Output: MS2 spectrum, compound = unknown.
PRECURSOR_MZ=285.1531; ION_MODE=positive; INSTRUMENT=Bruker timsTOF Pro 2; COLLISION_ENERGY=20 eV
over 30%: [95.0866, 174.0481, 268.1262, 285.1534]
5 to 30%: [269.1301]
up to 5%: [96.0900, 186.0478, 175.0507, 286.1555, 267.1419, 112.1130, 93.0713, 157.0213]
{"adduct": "[M+H]+", "formula": "C13H18F2N4O", "smiles": "NC1(CNC(=O)c2cc(C(F)F)ncn2)CCCCC1"}
